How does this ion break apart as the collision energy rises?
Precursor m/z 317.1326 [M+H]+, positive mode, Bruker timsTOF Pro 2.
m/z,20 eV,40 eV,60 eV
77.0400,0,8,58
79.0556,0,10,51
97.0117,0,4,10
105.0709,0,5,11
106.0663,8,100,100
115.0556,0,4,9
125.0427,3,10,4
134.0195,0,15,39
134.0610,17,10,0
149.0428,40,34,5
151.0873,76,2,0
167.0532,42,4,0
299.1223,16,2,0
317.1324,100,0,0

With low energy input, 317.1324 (C17H21N2O2S+) is the prominent product ion; with high energy input, 106.0663 (C7H8N+) is.
FRAGMENTS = 299.1223 C17H19N2OS+, 167.0532 C9H11OS+, 151.0873 C8H11N2O+, 149.0428 C9H9S+, 134.0610 C8H8NO+, 134.0195 C8H6S+, 106.0663 C7H8N+, 97.0117 C5H5S+
FORMULA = C17H20N2O2S
SMILES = Cc1ccc(C(=O)NCC2(C)OCCc3sccc32)nc1C
